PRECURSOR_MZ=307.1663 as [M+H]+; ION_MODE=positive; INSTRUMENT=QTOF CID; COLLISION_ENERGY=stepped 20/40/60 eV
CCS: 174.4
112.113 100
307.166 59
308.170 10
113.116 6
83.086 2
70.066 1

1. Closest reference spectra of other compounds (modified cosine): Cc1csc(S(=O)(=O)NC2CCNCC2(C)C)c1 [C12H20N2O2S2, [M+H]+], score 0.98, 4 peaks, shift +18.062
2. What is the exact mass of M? 306.1580
3. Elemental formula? C16H22N2O4
4. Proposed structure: CC1(C)CCN(CC(=O)N2CCc3occc3C2C(=O)O)C1
